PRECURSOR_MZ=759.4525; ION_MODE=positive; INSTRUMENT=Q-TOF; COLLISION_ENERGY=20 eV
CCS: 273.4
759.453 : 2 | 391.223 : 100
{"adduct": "[2M+Na]+", "formula": "C20H28N6O", "precursor_ion": "C40H56N12NaO2+"}
